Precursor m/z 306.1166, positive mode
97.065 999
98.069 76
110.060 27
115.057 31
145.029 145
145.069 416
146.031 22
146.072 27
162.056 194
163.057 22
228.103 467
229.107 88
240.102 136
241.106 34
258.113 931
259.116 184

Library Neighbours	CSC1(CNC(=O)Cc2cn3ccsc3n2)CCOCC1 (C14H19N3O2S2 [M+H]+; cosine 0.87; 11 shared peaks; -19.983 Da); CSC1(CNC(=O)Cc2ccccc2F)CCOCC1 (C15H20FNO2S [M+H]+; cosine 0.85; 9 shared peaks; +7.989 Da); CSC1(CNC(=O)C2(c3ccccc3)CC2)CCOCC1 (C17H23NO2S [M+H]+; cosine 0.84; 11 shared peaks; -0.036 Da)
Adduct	[M+H]+
Candidate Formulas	C16H19NO3S (+2.5 ppm), C12H19NO8 (-5.7 ppm), C13H23NO3S2 (-8.6 ppm), C11H23ClF2NO2P (-9.8 ppm); 38 CHNOPSFCl formulas within 10 ppm
Formula	C16H19NO3S
Groups	amide, thioether, benzene ring, furan
Smiles	CSC1(CNC(=O)c2cc3ccccc3o2)CCOCC1
Instrument	Bruker timsTOF Pro 2
Collision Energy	20 eV
Ccs	171.2
